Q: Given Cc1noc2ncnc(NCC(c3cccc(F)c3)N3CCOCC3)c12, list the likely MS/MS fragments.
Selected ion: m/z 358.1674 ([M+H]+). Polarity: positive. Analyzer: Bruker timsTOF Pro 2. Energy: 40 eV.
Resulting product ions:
above 30% of base peak:
107.0245	271.1002 [C14H12FN4O+]
5-30%:
109.0448 [C7H6F+]	133.0454 [C9H6F+]	146.0411 [C9H5FN+]	148.0550 [C9H7FN+]	150.0717 [C9H9FN+]	160.0561 [C10H7FN+]	163.0681 [C9H8FN2+]	177.0829 [C10H10FN2+]	186.0602	201.0829	208.1139 [C12H15FNO+]	216.0940	242.0732 [C13H9FN3O+]	244.0889
Ion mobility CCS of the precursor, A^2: 184.1
